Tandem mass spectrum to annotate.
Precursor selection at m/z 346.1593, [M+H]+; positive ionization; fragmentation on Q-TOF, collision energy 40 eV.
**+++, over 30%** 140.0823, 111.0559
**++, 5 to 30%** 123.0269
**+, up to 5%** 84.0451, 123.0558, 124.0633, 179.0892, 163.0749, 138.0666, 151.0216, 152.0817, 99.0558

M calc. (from [M+H]+): 346.1593 - 1.0073 = 345.1520 Da
59 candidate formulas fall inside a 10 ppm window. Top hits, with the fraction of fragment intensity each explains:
C11H23N9S2 +0.7 ppm, 100%
C18H23N3O2S +2.7 ppm, 100%
C10H19N9O5 +3.2 ppm, 100%
C14H23N3O7 -4.6 ppm, 100%
C13H24ClN7S +5.2 ppm, 100%
The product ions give C18H23N3O2S and C11H23N9S2 the same support; formula: C18H23N3O2S (+2.7 ppm, RDBE 9).
Which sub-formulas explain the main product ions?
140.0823 C6H10N3O+, loss of C12H14OS
123.0269 C7H7S+, loss of C11H17N3O2
111.0559 C5H7N2O+, loss of C13H17NOS
Putative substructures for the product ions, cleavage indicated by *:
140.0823 *NCc1nc(C)cc(=O)[nH]1
123.0269 *CSc1ccc(*)cc1
111.0559 *c1nc(C)cc(=O)[nH]1
With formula C18H23N3O2S, the structure that explains the spectrum is Cc1cc(=O)[nH]c(CNC(=O)CSc2ccc(C(C)(C)C)cc2)n1.
